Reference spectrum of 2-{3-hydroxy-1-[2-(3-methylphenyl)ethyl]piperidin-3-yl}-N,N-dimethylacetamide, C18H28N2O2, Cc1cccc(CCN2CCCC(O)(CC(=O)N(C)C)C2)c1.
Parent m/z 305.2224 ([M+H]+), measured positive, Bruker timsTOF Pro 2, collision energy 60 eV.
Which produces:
77.039 (12), 91.055 (75), 93.070 (8), 103.055 (17), 104.062 (14), 115.055 (10), 117.070 (44), 119.086 (100)
Ion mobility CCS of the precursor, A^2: 173.1
